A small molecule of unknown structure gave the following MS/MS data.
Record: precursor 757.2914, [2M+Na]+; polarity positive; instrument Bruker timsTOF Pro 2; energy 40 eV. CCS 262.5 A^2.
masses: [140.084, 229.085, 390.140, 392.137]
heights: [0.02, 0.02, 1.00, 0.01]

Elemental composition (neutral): C18H20F3N3O2. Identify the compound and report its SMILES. Cc1cn(C)nc1C(=O)NC1(c2cccc(C(F)(F)F)c2)CCOCC1.
